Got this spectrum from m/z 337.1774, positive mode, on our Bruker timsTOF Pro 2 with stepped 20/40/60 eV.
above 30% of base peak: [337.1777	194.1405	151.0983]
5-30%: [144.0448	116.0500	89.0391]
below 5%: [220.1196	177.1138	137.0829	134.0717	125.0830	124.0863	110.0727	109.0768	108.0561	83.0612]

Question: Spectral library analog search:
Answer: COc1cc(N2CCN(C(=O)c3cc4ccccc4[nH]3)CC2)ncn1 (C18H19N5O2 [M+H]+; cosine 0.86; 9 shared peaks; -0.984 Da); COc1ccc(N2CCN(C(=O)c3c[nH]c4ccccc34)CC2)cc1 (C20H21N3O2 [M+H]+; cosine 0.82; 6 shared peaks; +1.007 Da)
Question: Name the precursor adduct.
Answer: [M+H]+
Question: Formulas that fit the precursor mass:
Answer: C18H20N6O (+0.8 ppm), C15H21FN6O2 (-2.6 ppm), C16H25N4O2P (-4.1 ppm), C15H30ClN2O2P (-9.6 ppm); 42 CHNOPSFCl formulas within 10 ppm
Question: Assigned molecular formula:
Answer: C18H20N6O
Question: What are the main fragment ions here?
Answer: 194.1405 C9H16N5+, 151.0983 C7H11N4+, 144.0448 C9H6NO+
Question: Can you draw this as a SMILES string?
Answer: Cc1cc(N2CCN(C(=O)c3cc4ccccc4[nH]3)CC2)nc(N)n1
